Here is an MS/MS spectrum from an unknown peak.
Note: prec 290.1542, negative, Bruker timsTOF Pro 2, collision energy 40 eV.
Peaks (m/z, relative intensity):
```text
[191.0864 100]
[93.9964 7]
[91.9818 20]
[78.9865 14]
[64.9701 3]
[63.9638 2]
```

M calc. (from [M-H]-): 290.1542 + 1.0073 = 291.1615 Da
Of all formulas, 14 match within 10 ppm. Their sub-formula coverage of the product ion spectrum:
C12H25N3O3S -0.6 ppm, 100%
C10H19F2N7O -1.5 ppm, 73%
C12H22F5NO -2.3 ppm, 69%
C13H18FN7 +2.4 ppm, 69%
C20H21NO -2.9 ppm, 69%
Only C12H25N3O3S explains m/z 91.9818, assigning it to CH2NO2S-; C10H19F2N7O does not.
Highest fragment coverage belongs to C12H25N3O3S, which deviates by -0.6 ppm and has RDBE 2.
Diagnostic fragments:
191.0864 C7H15N2O2S-, loss of C5H9NO
93.9964 CH4NO2S-, loss of C11H20N2O
91.9818 CH2NO2S-, loss of C11H22N2O
78.9865 CH3O2S-, loss of C11H21N3O
Fragment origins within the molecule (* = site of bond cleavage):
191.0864 *N1CCCCC1CNS(C)(=O)=O
93.9964 *NS(C)(=O)=O
91.9818 *NS(C)(=O)=O
78.9865 *S(C)(=O)=O
Record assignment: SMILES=CCC(C)NC(=O)N1CCCCC1CNS(C)(=O)=O; formula=C12H25N3O3S
